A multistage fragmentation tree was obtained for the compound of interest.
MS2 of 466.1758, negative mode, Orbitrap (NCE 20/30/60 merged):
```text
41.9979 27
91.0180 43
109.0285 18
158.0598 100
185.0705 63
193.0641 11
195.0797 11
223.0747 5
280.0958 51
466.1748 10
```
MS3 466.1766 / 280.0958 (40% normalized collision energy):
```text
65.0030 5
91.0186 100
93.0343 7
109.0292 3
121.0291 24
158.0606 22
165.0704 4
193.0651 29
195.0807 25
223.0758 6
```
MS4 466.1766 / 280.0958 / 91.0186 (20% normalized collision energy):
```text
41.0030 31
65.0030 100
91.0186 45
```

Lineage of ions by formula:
C28H24N3O4-, minus C11H10N2O gives C17H14NO3-, minus C11H11NO2 gives C6H3O-
1. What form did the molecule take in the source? [M-H]-
2. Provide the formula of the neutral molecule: C28H25N3O4
3. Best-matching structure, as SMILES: c1cc(C2C(C(=O)NCCc3c[nH]c4ccccc34)c3ccccc3C(=O)N2C)cc2c1OCO2
